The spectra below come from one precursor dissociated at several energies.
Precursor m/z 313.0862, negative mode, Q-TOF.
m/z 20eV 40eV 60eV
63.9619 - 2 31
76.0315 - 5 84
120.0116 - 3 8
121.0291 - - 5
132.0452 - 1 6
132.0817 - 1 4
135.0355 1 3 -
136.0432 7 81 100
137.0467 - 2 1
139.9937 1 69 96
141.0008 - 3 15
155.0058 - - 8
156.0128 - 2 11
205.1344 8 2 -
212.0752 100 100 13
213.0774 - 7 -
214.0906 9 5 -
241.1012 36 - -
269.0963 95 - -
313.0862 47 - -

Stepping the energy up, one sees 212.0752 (C10H14NO2S-) lose its lead to 136.0432 (C4H10NO2S-).
- Note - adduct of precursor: [M-H]-
- Peak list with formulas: 269.0963 C12H17N2O3S-, 241.1012 C11H17N2O2S-, 212.0752 C10H14NO2S-, 156.0128 C6H6NO2S-, 139.9937 C6H4O2S-, 136.0432 C4H10NO2S-, 76.0315 C6H4-, 63.9619 O2S-
- Formula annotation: C13H18N2O5S
- Structural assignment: CC(C)(C)NS(=O)(=O)c1ccc(C(=O)NCC(=O)O)cc1
